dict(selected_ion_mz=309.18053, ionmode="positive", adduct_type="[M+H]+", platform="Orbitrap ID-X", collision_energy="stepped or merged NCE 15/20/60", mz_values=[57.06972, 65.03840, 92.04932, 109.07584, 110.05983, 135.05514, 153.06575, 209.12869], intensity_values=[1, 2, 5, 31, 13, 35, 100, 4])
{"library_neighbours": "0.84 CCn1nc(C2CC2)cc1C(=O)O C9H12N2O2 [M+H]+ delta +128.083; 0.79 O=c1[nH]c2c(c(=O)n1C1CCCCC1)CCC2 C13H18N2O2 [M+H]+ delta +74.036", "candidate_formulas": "C14H26F2N2OS (-0.4 ppm), C16H24N2O4 (-1.1 ppm), C10H25N6O3P (+2.2 ppm), C16H30ClFS (-2.7 ppm), C16H27ClF2O (+4.6 ppm); 11 CHNOPSFCl formulas within 5 ppm", "formula": "C16H24N2O4", "precursor_ion": "C16H25N2O4+", "smiles": "Cc1cccc(N(C(=O)OC(C)(C)C)C(=O)OC(C)(C)C)n1"}
